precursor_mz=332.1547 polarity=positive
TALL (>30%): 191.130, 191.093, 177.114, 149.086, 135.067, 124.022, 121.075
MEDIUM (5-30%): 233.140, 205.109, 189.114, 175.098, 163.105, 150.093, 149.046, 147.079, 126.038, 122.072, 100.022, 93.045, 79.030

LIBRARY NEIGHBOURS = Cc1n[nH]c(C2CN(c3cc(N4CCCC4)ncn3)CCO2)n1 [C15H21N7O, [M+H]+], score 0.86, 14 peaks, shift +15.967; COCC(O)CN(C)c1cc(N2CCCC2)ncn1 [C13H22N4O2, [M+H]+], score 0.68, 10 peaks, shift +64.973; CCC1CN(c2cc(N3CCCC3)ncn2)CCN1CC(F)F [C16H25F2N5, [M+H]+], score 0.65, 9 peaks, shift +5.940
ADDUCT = [M+H]+
CANDIDATE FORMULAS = C16H21N5OS (+2.2 ppm), C14H26N3O2PS (-2.8 ppm), C8H20ClF2N9O (+8.1 ppm), C13H17N9O2 (-9.4 ppm); 42 CHNOPSFCl formulas within 10 ppm
FORMULA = C16H21N5OS
FRAGMENTS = 191.130 C10H15N4+, 191.093 C9H11N4O+, 177.114 C9H13N4+, 135.067 C6H7N4+, 124.022 C6H6NS+
RDBE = 9
SMILES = Cc1csc(C2CN(c3cc(N4CCCC4)ncn3)CCO2)n1
INSTRUMENT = Bruker timsTOF Pro 2
COLLISION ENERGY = 60 eV
CCS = 177.9
